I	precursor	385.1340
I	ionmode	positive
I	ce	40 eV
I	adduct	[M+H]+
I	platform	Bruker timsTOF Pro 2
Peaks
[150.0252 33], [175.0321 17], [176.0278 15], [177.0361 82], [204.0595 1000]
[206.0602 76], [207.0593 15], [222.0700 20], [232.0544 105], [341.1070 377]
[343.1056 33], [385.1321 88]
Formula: C19H20N4O3S
Smiles: COCOc1ccc(NC(=O)C2CCCN2c2ncnc3sccc23)cc1
